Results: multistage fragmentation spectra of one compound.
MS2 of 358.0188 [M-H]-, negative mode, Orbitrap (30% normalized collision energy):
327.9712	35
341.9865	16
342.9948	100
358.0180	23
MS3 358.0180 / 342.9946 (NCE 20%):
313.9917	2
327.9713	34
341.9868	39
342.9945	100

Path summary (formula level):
C16H13BrN3O2-, minus CH3 gives C15H10BrN3O2-
Question: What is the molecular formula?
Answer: C16H14BrN3O2
Question: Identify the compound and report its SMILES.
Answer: COc1cc2ncnc(Nc3cccc(Br)c3)c2cc1OC
